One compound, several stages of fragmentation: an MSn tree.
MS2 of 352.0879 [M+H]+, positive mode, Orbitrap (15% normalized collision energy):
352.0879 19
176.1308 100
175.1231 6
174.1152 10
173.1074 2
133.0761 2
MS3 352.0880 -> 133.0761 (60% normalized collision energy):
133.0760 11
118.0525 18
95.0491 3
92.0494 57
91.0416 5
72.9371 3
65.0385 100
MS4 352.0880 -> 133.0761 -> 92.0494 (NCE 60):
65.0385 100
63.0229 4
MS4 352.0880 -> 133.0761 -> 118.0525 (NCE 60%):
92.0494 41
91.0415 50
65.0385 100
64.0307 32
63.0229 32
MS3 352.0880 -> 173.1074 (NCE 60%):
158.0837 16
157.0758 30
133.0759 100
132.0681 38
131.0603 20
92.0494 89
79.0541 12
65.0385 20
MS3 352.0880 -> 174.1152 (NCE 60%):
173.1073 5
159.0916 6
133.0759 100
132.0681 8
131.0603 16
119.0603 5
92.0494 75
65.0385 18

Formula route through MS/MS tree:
C16H19ClN3O2S+ -(C8H10ClNO2S)-> C8H9N2+ -(C2H3N)-> C6H6N+
C16H19ClN3O2S+ -(C8H10ClNO2S)-> C8H9N2+ -(CH3)-> C7H6N2+
C16H19ClN3O2S+ -(C5H6ClNO2S)-> C11H13N2+
C16H19ClN3O2S+ -(C5H5ClNO2S)-> C11H14N2+
FORMULA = C16H18ClN3O2S
SMILES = CC1CN(C)c2ccccc2N(S(=O)(=O)c2cncc(Cl)c2)C1
